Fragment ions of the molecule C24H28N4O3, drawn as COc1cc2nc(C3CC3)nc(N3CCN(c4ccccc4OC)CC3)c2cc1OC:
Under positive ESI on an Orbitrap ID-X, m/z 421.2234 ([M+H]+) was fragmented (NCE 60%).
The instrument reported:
| m/z | rel. int. | ion |
|---|---|---|
| 258.1240 | 100 | C14H16N3O2+ |
| 246.1241 | 93 | C13H16N3O2+ |
| 256.1084 | 33 | C14H14N3O2+ |
| 231.1124 | 20 | C13H15N2O2+ |
| 146.0599 | 19 | C9H8NO+ |
| 272.1401 | 13 | C15H18N3O2+ |
| 244.1086 | 12 | C13H14N3O2+ |
| 230.0930 | 12 | C12H12N3O2+ |
| 229.0975 | 11 | C13H13N2O2+ |
| 242.0928 | 9 | C13H12N3O2+ |
| 228.1136 | 6 | C13H14N3O+ |
| 243.1007 | 6 |  |
| 215.0819 | 6 | C12H11N2O2+ |
| 214.0978 | 6 | C12H12N3O+ |
| 162.0912 | 6 | C10H12NO+ |
| 120.0442 | 6 | C7H6NO+ |
